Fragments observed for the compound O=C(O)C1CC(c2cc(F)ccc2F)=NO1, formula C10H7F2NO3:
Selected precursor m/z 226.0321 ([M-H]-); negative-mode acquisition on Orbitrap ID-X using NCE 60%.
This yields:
high [>30%]: 41.0028 43.0185 50.0031 68.0137 93.0141
mid [5-30%]: 73.0079 113.0203
low [<5%]: 89.0028 118.0093 136.0200
